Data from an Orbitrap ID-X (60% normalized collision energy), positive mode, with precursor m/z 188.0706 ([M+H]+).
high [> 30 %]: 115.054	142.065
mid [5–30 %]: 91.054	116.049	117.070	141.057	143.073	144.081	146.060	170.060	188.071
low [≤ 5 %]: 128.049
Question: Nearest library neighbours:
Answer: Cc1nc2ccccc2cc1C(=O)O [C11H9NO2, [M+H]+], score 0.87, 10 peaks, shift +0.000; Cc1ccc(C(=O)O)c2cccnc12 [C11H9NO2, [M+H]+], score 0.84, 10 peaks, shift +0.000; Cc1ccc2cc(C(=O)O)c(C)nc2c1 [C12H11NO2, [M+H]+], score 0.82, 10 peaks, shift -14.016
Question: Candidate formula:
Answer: C11H9NO2
Question: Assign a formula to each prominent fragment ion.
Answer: 170.060 C11H8NO+, 146.060 C9H8NO+, 144.081 C10H10N+, 143.073 C10H9N+, 142.065 C10H8N+
Question: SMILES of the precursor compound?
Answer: Cc1cc2cccc(C(=O)O)c2cn1
